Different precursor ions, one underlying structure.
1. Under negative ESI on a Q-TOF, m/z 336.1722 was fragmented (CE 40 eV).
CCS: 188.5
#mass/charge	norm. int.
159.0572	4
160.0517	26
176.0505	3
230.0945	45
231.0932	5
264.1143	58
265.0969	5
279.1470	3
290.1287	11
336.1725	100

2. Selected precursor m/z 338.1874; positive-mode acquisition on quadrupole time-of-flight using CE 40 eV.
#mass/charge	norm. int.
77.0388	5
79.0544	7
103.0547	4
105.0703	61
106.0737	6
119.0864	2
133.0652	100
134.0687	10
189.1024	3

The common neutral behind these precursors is 337.1795 from 336.1722 as [M-H]-; 337.1801 from 338.1874 as [M+H]+.
What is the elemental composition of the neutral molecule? C20H23N3O2
Annotate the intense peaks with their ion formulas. from the [M-H]- precursor, 290.1287 C18H16N3O-; 264.1143 C16H14N3O-; 231.0932 C16H11N2-; 230.0945 C12H12N3O2-; 160.0517 C8H6N3O-
SMILES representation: Cc1ccc(C)c(C(=O)Nc2cc(C(N)=O)ccc2N2CCCC2)c1
